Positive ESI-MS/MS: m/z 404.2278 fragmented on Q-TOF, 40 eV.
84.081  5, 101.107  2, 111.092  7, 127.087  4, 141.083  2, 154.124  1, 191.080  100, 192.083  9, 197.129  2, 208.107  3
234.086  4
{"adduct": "[M+H]+", "neutral_mass": "403.2195", "candidate_formulas": "C18H28F3N5O2 (+2.5 ppm), C18H34ClN5OS (+8.1 ppm), C14H31F2N5O6 (-9.2 ppm); 65 CHNOPSFCl formulas within 10 ppm", "formula": "C18H28F3N5O2", "precursor_ion": "C18H29F3N5O2+", "fragments": "234.086 C9H11F3N3O+; 191.080 C8H10F3N2+; 127.087 C6H11N2O+; 111.092 C6H11N2+; 84.081 C5H10N+", "diagnostic_ions": "84.081 = tetrahydropyridinium (piperidine type)", "rdbe": "6", "smiles": "Cn1nc(C)c(C(NC(=O)NC2CCN(C(=O)C(C)C)CC2)C(F)(F)F)c1C"}
